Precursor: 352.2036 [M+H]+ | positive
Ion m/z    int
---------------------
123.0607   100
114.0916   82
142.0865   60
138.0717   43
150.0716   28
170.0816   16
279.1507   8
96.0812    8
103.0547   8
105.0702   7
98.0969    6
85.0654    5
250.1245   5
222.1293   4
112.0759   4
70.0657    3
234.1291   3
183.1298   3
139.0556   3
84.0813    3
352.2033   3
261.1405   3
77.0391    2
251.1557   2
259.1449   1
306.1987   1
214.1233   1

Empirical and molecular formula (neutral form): C18H26FN3O3
Assigned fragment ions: 279.1507 C15H20FN2O2+, 170.0816 C8H12NO3+, 150.0716 C9H9FN+, 142.0865 C7H12NO2+, 138.0717 C8H9FN+, 123.0607 C8H8F+, 114.0916 C6H12NO+, 96.0812 C6H10N+
How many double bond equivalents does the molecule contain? 7
Functional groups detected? amide, lactam, alcohol, tertiary amine, benzene ring, aryl fluoride
What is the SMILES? CN(C)Cc1cc(CNC(=O)CN2CCCCC(O)C2=O)ccc1F
Instrument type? Bruker timsTOF Pro 2
Energy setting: 40 eV
CCS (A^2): 174.6
